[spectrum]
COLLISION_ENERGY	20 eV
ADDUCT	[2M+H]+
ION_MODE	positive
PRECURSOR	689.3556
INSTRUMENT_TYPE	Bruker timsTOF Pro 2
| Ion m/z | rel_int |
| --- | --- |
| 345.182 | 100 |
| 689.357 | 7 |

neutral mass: 344.1736
formula: C19H24N2O4
fragments: 345.182 C19H25N2O4+
rdbe: 9
